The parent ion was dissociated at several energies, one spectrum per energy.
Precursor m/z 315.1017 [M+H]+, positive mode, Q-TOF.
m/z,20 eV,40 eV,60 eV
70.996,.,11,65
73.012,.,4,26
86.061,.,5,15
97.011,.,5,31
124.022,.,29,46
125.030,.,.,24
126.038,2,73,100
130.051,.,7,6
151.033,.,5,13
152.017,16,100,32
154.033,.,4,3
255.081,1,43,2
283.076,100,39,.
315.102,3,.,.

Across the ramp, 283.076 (C12H15N2O4S+) is the base peak at the low end and 126.038 (C6H8NS+) at the high end.
From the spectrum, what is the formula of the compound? C13H18N2O5S
Compound: 4-[2-(1-methoxyethyl)-4-methyl-1,3-thiazole-5-carbonyl]morpholine-2-carboxylic acid
Structure, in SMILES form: COC(C)c1nc(C)c(C(=O)N2CCOC(C(=O)O)C2)s1
